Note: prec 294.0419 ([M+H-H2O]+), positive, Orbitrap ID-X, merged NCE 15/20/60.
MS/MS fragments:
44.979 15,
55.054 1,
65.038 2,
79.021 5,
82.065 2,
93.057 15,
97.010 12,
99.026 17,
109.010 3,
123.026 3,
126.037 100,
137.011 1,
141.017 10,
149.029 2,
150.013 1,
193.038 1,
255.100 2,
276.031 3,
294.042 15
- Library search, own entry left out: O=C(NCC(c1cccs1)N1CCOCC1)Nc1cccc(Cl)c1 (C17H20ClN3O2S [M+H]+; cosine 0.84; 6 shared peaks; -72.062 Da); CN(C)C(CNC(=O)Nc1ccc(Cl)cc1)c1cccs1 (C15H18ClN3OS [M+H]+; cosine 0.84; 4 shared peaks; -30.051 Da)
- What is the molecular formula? C14H14FNO2S2
- Formula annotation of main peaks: 276.031 C14H11FNS2+, 141.017 C7H6FS+, 126.037 C6H8NS+, 109.010 C6H5S+, 99.026 C5H7S+, 97.010 C5H5S+, 44.979 CHS+
- Proposed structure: O=C(CSc1ccc(F)cc1)NCC(O)c1ccsc1
